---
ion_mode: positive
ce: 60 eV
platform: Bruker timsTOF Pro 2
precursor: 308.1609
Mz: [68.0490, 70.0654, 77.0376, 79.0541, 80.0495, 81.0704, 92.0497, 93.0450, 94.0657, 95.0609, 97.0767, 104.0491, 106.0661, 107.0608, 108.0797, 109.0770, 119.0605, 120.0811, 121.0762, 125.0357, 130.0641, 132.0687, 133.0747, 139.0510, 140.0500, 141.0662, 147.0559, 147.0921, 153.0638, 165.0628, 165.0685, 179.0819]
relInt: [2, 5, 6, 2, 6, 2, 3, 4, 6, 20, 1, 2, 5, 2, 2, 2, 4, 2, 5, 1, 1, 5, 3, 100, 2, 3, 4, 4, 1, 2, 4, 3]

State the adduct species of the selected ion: [M+H]+
Neutral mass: 307.1532
Precursor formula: C15H22N3O4+
Annotated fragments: 139.0510 C6H7N2O2+, 132.0687 C8H8N2+, 121.0762 C7H9N2+, 106.0661 C7H8N+, 95.0609 C5H7N2+, 94.0657 C6H8N+, 80.0495 C5H6N+, 70.0654 C4H8N+
Calculated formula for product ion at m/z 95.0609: C5H7N2+
Going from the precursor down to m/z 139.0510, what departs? C9H15NO2
Neutral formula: C15H21N3O4
Q: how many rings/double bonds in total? 7
What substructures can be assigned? carboxylic acid, carbamate, piperidine, pyrazole
Can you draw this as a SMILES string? Cn1nc(C2CCCN(C(=O)OCC3CC3)C2)cc1C(=O)O
